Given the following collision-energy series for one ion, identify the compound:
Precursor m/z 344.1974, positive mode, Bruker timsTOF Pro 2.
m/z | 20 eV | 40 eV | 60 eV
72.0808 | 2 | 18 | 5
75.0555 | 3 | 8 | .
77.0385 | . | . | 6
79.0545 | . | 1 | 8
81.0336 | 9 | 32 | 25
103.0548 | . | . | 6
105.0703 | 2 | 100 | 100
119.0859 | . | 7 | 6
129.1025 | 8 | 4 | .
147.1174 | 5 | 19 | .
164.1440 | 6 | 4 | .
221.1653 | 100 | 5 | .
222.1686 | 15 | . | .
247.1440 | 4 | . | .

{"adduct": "[M+H]+", "fragments": "221.1653 C13H21N2O+, 147.1174 C11H15+, 81.0336 C5H5O+, 72.0808 C4H10N+", "formula": "C19H25N3O3", "smiles": "Cc1ccccc1C(C)(C)CNC(=O)CNC(=O)NCc1ccco1"}
